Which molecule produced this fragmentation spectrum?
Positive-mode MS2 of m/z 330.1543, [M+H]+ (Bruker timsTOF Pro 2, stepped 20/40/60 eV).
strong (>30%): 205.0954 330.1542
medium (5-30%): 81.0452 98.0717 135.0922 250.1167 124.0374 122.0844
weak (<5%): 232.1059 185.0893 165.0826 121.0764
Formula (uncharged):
C14H18F3N5O
Give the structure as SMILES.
Cc1nn(CC(F)(F)F)c(C)c1C(C)C(=O)NCc1ncc[nH]1
